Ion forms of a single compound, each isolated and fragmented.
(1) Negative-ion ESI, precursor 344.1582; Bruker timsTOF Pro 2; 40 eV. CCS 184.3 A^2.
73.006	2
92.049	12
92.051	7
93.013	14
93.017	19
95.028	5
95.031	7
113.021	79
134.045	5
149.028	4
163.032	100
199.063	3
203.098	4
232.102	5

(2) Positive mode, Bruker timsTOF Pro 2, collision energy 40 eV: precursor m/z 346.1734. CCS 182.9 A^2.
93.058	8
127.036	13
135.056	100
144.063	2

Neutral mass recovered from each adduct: 345.1655 from 344.1582 as [M-H]-; 345.1661 from 346.1734 as [M+H]+.
Write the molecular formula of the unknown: C19H21F2N3O. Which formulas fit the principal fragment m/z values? from the [M-H]- precursor, 232.102 C13H13FN2O-; 163.032 C8H4FN2O-; 113.021 C6H3F2-; 93.013 C6H2F-; 92.049 C6H6N-. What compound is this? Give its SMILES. O=C(NCc1cccnc1)N(Cc1cc(F)ccc1F)C1CCCC1.
